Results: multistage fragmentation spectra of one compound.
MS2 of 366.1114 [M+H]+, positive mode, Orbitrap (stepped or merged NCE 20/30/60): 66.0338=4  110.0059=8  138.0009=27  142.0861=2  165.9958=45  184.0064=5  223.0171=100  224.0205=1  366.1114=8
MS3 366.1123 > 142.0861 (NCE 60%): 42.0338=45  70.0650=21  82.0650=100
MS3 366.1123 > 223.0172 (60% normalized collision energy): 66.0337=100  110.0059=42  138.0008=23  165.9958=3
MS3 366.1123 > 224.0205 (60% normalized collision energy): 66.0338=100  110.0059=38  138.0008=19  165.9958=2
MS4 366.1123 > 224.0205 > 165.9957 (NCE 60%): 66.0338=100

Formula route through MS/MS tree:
C16H20N3O5S+ -(C9H8N2O3S)-> C7H12NO2+
C16H20N3O5S+ -(C7H13NO2)-> C9H7N2O3S+
{"formula": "C16H19N3O5S", "smiles": "COC(=O)C1CCN(C(=O)c2cc3c(=O)n(C)c(=O)n(C)c3s2)CC1"}
